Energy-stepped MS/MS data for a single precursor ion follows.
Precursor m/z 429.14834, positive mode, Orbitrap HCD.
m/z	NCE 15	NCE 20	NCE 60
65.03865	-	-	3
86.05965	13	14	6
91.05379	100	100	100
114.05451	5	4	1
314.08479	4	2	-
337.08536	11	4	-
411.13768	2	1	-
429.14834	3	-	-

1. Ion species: [M+H]+
2. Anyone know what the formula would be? C22H24N2O5S
3. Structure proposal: C1(OCc2ccccc2)=C(C(=O)N2CCOCC2)N(CC)S(=O)(=O)c2ccccc21
